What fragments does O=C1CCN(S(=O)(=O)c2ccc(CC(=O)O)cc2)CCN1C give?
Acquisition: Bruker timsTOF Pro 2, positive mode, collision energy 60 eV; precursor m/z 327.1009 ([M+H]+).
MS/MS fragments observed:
DOMINANT	77.039 [C6H5+],79.054 [C6H7+],89.039 [C7H5+],135.044 [C8H7O2+]
INTERMEDIATE	85.076 [C4H9N2+],107.050 [C7H7O+],111.092 [C6H11N2+],112.076 [C6H10NO+],117.035 [C8H5O+],163.052
MINOR	86.084 [C4H10N2+],91.056,100.077 [C5H10NO+],199.006 [C8H7O4S+]
